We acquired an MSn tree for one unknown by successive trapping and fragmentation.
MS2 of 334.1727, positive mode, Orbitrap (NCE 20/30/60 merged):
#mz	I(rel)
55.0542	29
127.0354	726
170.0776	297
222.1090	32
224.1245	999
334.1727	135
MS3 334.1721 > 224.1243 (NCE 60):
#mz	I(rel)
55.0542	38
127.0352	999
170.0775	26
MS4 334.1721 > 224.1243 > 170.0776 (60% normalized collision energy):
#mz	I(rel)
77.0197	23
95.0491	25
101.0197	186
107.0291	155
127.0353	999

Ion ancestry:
C18H22F2N3O+ -(C5H6N2O)-> C13H16F2N+ -(C4H6)-> C9H10F2N+
1. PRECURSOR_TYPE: [M+H]+
2. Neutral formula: C18H21F2N3O
3. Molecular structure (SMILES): Cc1cnc(OCC2CCCN(Cc3cc(F)cc(F)c3)C2)nc1
